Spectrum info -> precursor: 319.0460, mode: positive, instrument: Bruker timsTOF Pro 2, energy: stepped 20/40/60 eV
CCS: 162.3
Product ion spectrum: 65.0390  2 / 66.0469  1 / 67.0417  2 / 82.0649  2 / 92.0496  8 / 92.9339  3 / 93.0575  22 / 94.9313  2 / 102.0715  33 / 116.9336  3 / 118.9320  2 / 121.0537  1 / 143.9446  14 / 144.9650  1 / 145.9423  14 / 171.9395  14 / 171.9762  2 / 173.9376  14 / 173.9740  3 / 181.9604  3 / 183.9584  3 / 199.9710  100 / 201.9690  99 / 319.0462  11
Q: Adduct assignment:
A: [M+H]+
Q: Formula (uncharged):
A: C12H16BrFN2O2
Q: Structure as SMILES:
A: CCn1cc(Br)cc1C(=O)N1CC(F)CC1CO
Q: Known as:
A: [(2S,4S)-1-(4-bromo-1-ethyl-1H-pyrrole-2-carbonyl)-4-fluoropyrrolidin-2-yl]methanol
